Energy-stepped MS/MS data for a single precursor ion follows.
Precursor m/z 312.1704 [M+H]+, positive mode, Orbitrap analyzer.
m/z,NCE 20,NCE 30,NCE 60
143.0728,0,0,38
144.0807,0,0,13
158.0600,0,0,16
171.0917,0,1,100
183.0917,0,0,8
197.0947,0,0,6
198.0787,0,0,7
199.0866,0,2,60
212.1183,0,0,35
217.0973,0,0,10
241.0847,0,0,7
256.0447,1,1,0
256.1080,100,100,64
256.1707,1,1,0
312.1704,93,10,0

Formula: C18H21N3O2
Smiles: Cn1c(=O)c2c(-c3ccccc3)n(C(C)(C)C)cc2n(C)c1=O
